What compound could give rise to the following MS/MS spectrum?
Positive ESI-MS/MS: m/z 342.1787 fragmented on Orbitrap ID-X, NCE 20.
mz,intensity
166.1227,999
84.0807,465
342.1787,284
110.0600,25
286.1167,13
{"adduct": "[M+H]+", "neutral_mass": "341.1715", "formula": "C17H22F3N3O", "rdbe": "7", "smiles": "CN(c1ncccc1C(F)(F)F)C1CCCN(C(=O)CC2CC2)C1"}
